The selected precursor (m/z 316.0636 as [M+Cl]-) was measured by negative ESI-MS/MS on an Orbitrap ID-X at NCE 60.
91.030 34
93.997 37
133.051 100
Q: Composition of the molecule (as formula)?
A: C11H15N5O2S
Q: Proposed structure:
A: CS(=O)(=O)NC1CC(Nc2ncnc3[nH]ccc23)C1
